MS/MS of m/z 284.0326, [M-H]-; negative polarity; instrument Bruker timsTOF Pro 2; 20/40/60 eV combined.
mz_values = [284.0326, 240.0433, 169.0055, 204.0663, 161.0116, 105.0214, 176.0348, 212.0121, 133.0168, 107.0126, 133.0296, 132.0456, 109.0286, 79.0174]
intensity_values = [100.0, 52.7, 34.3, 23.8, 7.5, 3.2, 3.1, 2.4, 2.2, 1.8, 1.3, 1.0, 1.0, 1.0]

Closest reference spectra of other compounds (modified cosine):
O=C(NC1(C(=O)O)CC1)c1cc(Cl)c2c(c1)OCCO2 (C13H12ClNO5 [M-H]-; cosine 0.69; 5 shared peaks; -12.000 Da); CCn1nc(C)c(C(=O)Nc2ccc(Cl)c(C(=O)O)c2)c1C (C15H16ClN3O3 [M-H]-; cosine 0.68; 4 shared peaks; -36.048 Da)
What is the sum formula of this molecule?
C12H12ClNO5
Suggested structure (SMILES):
CC(NC(=O)c1cc(Cl)c2c(c1)OCCO2)C(=O)O
Proposed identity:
(2R)-2-[(8-chloro-2,3-dihydro-1,4-benzodioxin-6-yl)formamido]propanoic acid
